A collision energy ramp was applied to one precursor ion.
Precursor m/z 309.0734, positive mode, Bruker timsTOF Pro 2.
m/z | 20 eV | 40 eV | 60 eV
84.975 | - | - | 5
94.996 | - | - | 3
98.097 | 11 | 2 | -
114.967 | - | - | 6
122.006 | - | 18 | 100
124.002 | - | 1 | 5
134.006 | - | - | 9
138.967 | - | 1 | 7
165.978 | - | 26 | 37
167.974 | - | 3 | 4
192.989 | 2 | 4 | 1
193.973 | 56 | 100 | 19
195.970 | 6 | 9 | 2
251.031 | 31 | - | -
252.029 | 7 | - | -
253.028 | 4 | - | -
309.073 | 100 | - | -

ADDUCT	[M+H]+
FRAGMENTS	251.031 C11H11N2OS2+, 193.973 C8H4NOS2+, 165.978 C7H4NS2+, 98.097 C6H12N+
FORMULA	C14H16N2O2S2
SMILES	CC1CN(C(=O)c2csc(-c3ccsc3)n2)C(C)CO1
